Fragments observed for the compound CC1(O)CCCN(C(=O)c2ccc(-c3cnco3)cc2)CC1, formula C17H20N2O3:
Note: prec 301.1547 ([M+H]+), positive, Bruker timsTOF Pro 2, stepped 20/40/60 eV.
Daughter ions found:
{"mass_to_charge": [172.040,283.145,89.039,116.050,144.045,117.034,301.156],
 "rel": [100,30,30,10,8,4,3]}
